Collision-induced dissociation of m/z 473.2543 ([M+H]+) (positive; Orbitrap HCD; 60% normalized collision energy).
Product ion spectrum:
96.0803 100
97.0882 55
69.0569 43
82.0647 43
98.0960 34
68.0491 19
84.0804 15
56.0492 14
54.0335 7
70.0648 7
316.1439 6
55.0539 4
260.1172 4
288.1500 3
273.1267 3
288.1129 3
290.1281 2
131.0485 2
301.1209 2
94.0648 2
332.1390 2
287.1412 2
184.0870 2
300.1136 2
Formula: C28H32N4O3
Name: Pacritinib
Smiles: C1=CCOCc2cc(ccc2OCCN2CCCC2)Nc2nccc(n2)-c2cccc(c2)COC1
